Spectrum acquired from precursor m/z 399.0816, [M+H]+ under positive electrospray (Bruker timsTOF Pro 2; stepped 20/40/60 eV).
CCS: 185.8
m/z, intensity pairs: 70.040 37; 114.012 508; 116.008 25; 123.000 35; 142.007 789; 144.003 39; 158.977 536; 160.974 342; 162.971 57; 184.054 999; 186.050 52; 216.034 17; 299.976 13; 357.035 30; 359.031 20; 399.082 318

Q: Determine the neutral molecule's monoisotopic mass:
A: 398.0735
Q: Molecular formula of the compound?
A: C17H20Cl2N4OS
Q: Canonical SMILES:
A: c1cc(CN(C(=O)CSc2nncn2C(C)C)C2CC2)cc(Cl)c1Cl
